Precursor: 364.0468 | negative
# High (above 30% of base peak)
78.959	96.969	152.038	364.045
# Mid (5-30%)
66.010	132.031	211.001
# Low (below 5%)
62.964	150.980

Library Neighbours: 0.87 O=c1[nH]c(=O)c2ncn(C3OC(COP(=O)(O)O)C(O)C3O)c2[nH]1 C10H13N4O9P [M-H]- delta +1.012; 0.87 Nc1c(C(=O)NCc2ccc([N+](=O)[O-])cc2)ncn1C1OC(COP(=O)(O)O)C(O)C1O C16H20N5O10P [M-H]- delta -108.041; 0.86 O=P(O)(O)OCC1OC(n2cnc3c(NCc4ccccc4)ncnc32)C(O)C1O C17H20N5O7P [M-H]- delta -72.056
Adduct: [M-H]-
Formula: C10H13FN5O7P
Fragments: 152.038 C5H3FN5-, 132.031 C5H2N5-, 96.969 H2O4P-, 78.959 O3P-
Smiles: Nc1nc(F)nc2c1ncn2C1OC(COP(=O)(O)O)C(O)C1O
Name: fludarabine phosphate
Instrument: Orbitrap ID-X, MSn scans merged into one pseudo-MS2
Collision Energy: merged NCE 20/30/40/60
